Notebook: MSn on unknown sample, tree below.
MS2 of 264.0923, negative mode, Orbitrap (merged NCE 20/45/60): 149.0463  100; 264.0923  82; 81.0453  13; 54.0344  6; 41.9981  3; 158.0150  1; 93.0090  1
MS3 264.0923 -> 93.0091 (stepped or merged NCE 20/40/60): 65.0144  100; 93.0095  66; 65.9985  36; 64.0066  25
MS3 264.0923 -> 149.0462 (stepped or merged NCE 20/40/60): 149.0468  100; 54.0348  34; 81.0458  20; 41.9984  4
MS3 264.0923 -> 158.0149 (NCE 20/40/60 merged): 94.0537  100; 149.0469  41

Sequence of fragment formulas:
C11H14N5OS- -(C7H13N3S)-> C4HN2O-
Adduct: [M-H]-
Formula: C11H15N5OS
Smiles: CC(C)Cc1nnc(NC(=O)c2ccnn2C)s1
